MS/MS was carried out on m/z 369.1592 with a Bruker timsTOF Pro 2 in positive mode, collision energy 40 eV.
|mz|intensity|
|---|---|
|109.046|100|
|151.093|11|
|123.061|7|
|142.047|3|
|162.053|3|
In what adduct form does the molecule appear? [M+H]+. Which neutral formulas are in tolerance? C19H20F4N2O (+2.0 ppm), C13H22F6N2O3 (-4.2 ppm), C16H21FN4O5 (+6.3 ppm); 83 CHNOPSFCl formulas within 10 ppm. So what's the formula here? C19H20F4N2O. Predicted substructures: amide; secondary amine; benzene ring; trifluoromethyl; aryl fluoride. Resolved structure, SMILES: c1cc(C(NCC(=O)Nc2ccccc2C(F)(F)F)C(C)C)ccc1F.
